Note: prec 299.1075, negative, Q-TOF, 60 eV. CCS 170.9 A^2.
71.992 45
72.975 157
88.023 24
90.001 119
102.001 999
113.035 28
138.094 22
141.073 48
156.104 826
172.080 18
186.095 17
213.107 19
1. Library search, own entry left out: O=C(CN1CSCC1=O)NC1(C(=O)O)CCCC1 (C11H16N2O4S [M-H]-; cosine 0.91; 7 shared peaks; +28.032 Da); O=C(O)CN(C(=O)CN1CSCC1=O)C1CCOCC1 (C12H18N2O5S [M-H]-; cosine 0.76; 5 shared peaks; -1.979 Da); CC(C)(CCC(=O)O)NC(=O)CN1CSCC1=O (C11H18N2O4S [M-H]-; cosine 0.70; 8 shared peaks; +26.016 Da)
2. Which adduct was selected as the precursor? [M-H]-
3. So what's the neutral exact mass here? 300.1144
4. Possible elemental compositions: C21H16O2 (-0.8 ppm), C13H20N2O4S (+1.3 ppm), C8H15F3N6O3 (-3.3 ppm), C16H19F3S (-3.9 ppm), C9H13F5N6 (+8.6 ppm); 45 CHNOPSFCl formulas within 10 ppm
5. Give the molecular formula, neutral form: C13H20N2O4S
6. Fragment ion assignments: 156.104 C8H14NO2-, 102.001 C3H4NOS-, 72.975 C2HOS-
7. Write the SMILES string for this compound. CC1CCC(NC(=O)CN2CSCC2=O)(C(=O)O)CC1
